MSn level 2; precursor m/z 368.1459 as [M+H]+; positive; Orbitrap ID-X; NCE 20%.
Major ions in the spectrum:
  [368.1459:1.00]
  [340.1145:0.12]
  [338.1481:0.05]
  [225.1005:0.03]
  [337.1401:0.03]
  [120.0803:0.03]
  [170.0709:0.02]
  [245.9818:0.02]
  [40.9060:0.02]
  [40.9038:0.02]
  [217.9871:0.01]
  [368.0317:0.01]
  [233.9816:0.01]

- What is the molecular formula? C17H17N7O3
- What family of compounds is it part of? Amines
- Functional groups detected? ester; aniline nitrogen; benzene ring
- Structure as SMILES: CCOC(=O)Cc1nnc2c(N(CC)c3ccccc3)nc3nonc3n12
- Compound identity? Furazano[3,4-b]1,2,4-triazolo[4,3-d]pyrazine, 5-ethoxycarbonylmethyl-8-ethyl(phenyl)amino-
